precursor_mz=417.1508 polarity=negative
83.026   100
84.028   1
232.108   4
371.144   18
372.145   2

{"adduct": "[M+HCOO]-", "candidate_formulas": "C15H19F3N6O2 (+1.2 ppm), C13H25FN2O9 (-4.9 ppm), C15H29ClO8 (-6.7 ppm), C11H26Cl2N8O2 (-8.0 ppm); 95 CHNOPSFCl formulas within 10 ppm", "formula": "C15H19F3N6O2", "smiles": "Cc1nc(CNC(=O)N(C)CC2CCc3nc(C(F)(F)F)cn3C2)no1", "instrument": "Bruker timsTOF Pro 2", "collision_energy": "stepped 20/40/60 eV", "ccs": "191.0"}
